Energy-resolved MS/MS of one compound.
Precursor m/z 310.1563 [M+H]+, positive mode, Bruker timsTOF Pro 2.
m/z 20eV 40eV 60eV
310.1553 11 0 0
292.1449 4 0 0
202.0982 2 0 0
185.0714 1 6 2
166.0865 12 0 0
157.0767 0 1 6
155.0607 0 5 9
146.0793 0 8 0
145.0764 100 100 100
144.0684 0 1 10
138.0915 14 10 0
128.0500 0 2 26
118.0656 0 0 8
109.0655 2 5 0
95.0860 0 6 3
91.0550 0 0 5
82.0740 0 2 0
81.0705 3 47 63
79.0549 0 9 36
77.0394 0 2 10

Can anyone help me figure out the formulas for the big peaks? 166.0865 C9H12NO2+, 145.0764 C9H9N2+, 144.0684 C9H8N2+, 138.0915 C8H12NO+, 128.0500 C9H6N+, 81.0705 C6H9+, 79.0549 C6H7+. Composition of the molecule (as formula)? C18H19N3O2. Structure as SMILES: O=C(CNC(=O)C1CC=CCC1)Nc1cccc2cccnc12.
